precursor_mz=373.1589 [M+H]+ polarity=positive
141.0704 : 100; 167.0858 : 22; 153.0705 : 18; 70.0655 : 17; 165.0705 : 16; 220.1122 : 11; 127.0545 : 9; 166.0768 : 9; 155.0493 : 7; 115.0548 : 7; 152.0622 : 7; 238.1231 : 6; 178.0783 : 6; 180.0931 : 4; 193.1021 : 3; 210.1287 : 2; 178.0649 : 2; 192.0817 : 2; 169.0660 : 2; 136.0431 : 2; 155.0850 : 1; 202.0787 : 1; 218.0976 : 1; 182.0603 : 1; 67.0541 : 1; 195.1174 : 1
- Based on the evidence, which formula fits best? C20H24N2O3S
- Peaks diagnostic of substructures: 70.0655 = pyrrolinium (proline/pyrrolidine immonium)
- Which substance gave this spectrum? N-(1,1-dioxo-1lambda6-thiolan-3-yl)-2-[(naphthalen-1-yl)methyl]pyrrolidine-1-carboxamide
- Annotated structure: O=C(NC1CCS(=O)(=O)C1)N1CCCC1Cc1cccc2ccccc12
- MS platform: Bruker timsTOF Pro 2
- Collision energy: 60 eV
- CCS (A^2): 180.6
